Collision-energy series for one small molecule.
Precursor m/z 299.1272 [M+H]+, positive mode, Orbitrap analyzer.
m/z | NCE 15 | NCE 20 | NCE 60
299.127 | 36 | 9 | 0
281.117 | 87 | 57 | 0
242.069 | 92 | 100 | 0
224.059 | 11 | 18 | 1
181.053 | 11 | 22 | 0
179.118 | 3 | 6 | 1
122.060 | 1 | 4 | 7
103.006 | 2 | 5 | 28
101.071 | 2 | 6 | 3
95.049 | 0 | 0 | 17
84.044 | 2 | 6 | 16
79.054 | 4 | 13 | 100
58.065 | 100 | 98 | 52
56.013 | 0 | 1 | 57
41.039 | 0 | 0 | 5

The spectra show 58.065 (C3H8N+) as the strongest signal at low energy, with 79.054 (C6H7+) taking its place at high energy.
{"fragments": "281.117 C13H18ClN4O+, 242.069 C10H13ClN3O2+, 224.059 C10H11ClN3O+, 181.053 C9H10ClN2+, 103.006 C3H4ClN2+, 95.049 C6H7O+, 84.044 C4H6NO+, 79.054 C6H7+", "formula": "C13H19ClN4O2", "smiles": "n1(CC2CC(O)C(NC(=O)N3CCC3)C2)cc(Cl)cn1"}
